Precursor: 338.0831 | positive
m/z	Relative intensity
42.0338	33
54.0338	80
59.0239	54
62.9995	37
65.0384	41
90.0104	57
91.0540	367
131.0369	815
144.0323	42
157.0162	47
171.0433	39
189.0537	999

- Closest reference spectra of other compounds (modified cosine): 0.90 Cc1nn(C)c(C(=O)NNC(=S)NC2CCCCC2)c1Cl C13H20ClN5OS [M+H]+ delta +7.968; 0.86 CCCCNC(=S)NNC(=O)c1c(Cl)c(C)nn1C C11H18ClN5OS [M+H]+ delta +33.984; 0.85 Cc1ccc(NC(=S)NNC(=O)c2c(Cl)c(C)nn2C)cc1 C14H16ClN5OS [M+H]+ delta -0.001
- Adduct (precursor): [M+H]+
- State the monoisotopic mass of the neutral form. 337.0764
- What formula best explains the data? C14H16ClN5OS
- Top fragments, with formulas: 189.0537 C6H10ClN4O+, 131.0369 C5H8ClN2+, 91.0540 C7H7+
- Are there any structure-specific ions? 91.0540 = benzyl/tropylium
- Translate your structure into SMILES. Cc1nn(C)c(C(=O)NNC(=S)NCc2ccccc2)c1Cl
- Instrument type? Orbitrap ID-X, MSn scans merged into one pseudo-MS2
- Energy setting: stepped or merged NCE 15/20/40/60
